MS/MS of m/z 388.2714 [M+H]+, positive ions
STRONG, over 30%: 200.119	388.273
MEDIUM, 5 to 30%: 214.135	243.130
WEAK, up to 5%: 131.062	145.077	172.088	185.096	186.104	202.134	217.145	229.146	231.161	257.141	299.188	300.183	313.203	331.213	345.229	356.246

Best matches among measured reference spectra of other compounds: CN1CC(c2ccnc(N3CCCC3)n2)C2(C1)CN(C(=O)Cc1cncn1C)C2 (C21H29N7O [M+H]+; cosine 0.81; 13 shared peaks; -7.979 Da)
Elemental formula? C21H33N5O2
Which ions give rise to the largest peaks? 300.183 C16H22N5O+; 214.135 C13H16N3+; 200.119 C12H14N3+
Neutral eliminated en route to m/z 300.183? C5H12O
Unsaturation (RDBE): 8
Candidate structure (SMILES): COC(C)(C)CC(=O)N1CC2(CN(C)CC2c2ccnc(N3CCCC3)n2)C1
Instrument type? Bruker timsTOF Pro 2
Energy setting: 20/40/60 eV combined
CCS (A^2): 199.5
